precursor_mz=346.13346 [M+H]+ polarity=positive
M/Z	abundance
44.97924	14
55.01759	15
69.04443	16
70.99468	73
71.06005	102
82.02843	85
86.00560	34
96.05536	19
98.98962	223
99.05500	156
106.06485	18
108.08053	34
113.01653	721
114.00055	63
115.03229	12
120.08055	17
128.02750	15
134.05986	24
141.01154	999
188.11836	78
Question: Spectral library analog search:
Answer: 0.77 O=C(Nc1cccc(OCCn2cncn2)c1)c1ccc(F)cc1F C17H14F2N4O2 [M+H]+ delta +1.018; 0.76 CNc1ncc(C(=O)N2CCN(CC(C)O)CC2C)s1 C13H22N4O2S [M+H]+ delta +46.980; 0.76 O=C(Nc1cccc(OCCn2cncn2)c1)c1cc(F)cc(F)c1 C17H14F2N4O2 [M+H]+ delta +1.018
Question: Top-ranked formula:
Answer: C16H19N5O2S
Question: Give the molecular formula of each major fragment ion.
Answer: 141.01154 C5H5N2OS+; 113.01653 C4H5N2S+; 99.05500 C4H7N2O+; 82.02843 C4H4NO+; 71.06005 C3H7N2+
Question: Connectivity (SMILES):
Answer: CC(CC(=O)Nc1ccccc1C)=NNC(=O)Cc1csc(N)n1
Question: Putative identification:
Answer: (3E)-3-{2-[(2-amino-1,3-thiazol-4-yl)acetyl]hydrazinylidene}-N-(2-methylphenyl)butanamide
Question: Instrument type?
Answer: Orbitrap ID-X
Question: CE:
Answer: NCE 60
